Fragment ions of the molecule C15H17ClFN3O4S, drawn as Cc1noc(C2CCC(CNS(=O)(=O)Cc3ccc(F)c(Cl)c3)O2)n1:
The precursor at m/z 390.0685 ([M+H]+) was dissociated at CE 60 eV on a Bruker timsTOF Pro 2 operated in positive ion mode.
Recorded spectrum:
strong (>30%): 143.0068
medium (5-30%): 107.0300 108.0374
weak (<5%): 116.9911
